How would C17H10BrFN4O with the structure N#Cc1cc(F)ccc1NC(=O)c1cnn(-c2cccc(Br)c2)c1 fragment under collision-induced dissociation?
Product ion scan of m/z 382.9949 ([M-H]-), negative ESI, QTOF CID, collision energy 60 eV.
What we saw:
{"peaks": [[78.920,1.00],[108.025,0.08],[135.036,0.49],[139.028,0.03],[141.046,0.05],[161.013,0.02],[169.958,0.02],[212.028,0.03],[220.971,0.05]]}
